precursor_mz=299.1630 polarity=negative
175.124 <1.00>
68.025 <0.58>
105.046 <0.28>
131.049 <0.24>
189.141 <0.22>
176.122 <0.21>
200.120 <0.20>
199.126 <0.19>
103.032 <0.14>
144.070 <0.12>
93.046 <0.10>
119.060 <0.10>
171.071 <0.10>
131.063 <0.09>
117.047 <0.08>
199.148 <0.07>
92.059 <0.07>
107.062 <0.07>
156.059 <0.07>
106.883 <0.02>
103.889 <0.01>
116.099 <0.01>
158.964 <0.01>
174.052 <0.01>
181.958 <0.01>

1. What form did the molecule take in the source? [M-H]-
2. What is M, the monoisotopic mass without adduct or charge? 300.1699
3. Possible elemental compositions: C15H20N6O (+1.4 ppm), C11H25FN2O6 (+2.0 ppm), C20H22F2 (+4.4 ppm), C10H26FN4O3P (-7.9 ppm); 22 CHNOPSFCl formulas within 10 ppm
4. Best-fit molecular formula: C15H20N6O
5. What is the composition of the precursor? C15H19N6O-
6. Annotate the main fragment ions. 175.124 C11H15N2-, 105.046 C6H5N2-, 68.025 C2H2N3-
7. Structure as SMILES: O=C(NCc1ccnc(N2CCCCCC2)c1)c1c[nH]nn1
8. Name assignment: N-{[2-(azepan-1-yl)pyridin-4-yl]methyl}-1H-1,2,3-triazole-4-carboxamide
9. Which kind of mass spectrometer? Bruker timsTOF Pro 2
10. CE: 60 eV
11. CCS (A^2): 174.6
